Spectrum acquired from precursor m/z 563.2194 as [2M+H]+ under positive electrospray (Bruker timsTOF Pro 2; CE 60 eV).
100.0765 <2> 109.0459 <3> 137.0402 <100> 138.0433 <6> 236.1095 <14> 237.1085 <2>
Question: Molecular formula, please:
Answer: C14H16FNO4
Question: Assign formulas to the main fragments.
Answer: 137.0402 C8H6FO+
Question: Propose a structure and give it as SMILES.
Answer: Cc1ccc(F)c(C(=O)N2CCOC(C)(C(=O)O)C2)c1
